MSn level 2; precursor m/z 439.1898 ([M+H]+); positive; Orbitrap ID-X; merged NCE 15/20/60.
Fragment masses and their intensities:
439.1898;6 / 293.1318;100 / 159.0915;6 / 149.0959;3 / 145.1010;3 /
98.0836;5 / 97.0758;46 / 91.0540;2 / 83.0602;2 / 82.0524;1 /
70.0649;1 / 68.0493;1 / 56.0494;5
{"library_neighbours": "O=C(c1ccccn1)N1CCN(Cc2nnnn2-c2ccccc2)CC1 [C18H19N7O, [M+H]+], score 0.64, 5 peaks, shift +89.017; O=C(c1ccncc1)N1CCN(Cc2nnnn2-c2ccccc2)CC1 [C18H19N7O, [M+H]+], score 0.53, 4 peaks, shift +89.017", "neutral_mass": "438.1838", "candidate_formulas": "C15H29F3N2O9 (0.0 ppm), C21H30N2O6S (+0.2 ppm), C22H26N6O2S (-2.9 ppm), C22H32ClN2O3P (-3.2 ppm), C16H31ClF4N4OS (-4.1 ppm); 97 CHNOPSFCl formulas within 5 ppm", "formula": "C22H26N6O2S", "fragments": "293.1318 C15H21N2O2S+; 97.0758 C5H9N2+; 56.0494 C3H6N+", "diagnostic_ions": "91.0540 = benzyl/tropylium", "smiles": "O=S(=O)(c1ccc2c(c1)CCCC2)N1CCN(Cc2nnnn2-c2ccccc2)CC1"}
